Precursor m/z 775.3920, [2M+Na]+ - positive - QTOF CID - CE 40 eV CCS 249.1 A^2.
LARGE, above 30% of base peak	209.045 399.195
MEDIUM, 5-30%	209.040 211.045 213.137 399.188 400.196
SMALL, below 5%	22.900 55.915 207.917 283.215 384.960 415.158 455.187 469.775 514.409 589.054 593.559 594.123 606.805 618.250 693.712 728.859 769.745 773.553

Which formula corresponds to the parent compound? C21H24N6O
Give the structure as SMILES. CCC1CN(C)c2ccccc2CN1C(=O)Nc1cccnc1-n1cccn1
